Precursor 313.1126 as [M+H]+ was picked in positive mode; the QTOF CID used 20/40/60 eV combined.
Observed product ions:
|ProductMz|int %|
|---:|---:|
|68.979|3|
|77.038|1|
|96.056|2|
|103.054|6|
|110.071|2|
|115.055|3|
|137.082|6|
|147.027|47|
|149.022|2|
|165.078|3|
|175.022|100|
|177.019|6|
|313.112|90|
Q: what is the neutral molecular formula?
C16H16N4OS
Suggested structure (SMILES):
Cc1c(C(=O)N2CCn3c(C)nnc3C2)sc2ccccc12
